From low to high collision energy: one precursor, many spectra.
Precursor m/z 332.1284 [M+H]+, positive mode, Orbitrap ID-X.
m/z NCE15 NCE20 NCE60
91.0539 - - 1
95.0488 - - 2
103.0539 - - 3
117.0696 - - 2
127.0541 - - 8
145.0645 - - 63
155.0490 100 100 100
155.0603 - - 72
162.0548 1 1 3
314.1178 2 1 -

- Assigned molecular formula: C21H17NO3
- Identify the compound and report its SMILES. c1ccc2c(c1)N(C)C(=O)C2(O)CC(=O)c1cccc2ccccc12
